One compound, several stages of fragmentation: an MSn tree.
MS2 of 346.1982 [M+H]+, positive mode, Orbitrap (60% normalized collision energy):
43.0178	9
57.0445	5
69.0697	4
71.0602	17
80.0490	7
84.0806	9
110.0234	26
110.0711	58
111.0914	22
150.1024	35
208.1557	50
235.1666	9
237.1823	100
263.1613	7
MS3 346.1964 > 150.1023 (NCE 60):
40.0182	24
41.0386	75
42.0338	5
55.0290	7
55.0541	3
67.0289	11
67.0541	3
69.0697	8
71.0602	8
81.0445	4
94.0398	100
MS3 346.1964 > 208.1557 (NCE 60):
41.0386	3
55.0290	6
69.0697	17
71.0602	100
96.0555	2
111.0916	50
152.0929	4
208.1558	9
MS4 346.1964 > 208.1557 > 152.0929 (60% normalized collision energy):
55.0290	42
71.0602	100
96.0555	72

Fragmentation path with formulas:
C16H24N7O2+ -(C6H6N2O2)-> C10H18N5+ -(C4H8)-> C6H10N5+
Molecular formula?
C16H23N7O2
Report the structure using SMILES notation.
Cc1oncc1C(=O)NCc1nc(N(C)C)nc(N2CCCCC2)n1
